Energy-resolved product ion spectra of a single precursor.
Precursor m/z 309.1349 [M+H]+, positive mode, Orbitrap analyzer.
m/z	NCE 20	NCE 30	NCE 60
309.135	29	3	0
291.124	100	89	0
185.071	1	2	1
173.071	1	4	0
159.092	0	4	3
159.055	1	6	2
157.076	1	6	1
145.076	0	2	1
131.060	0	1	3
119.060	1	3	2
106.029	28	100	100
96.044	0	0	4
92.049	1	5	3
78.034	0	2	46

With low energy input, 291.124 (C17H15N4O+) is the prominent product ion; with high energy input, 106.029 (C6H4NO+) is.
{"fragments": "291.124 C17H15N4O+, 106.029 C6H4NO+, 78.034 C5H4N+", "formula": "C17H16N4O2", "smiles": "Cc1c(NC(=O)c2cccnc2)c(=O)n(-c2ccccc2)n1C", "name": "nifenazone"}
